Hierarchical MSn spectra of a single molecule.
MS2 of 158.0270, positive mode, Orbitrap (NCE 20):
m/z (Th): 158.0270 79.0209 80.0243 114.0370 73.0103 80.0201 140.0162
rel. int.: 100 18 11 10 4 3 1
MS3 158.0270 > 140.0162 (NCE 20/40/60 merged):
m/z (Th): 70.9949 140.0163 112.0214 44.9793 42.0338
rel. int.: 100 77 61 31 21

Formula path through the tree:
C6H8NO2S+ -(H2O)-> C6H6NOS+
Ionization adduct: [M+H]+
Give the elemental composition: C6H7NO2S
Proposed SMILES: Cc1nc(C)c(C(=O)O)s1
Identify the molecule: 2,4-Dimethylthiazole-5-carboxylic acid
